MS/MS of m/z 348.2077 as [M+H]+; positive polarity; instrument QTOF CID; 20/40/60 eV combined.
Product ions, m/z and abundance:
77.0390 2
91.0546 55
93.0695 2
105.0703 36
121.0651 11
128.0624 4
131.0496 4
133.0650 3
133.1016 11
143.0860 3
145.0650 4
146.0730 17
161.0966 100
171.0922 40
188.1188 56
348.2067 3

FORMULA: C22H25N3O
SMILES: c1cc2c(cc1C)OCCCC2NCc1nccn1Cc1ccccc1
